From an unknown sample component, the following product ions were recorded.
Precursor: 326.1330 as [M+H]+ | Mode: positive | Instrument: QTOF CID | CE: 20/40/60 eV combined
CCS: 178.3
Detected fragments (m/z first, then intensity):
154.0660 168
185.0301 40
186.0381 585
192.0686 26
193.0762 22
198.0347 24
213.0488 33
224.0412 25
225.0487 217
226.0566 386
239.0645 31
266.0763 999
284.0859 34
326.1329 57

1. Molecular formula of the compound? C18H19N3OS
2. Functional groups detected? nitrile; benzene ring; indole; thiazole
3. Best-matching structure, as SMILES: C(C#N)Cn1cc(-c2csc(COC(C)C)n2)c2ccccc21
4. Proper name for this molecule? 3-(3-{2-[(propan-2-yloxy)methyl]-1,3-thiazol-4-yl}-1H-indol-1-yl)propanenitrile
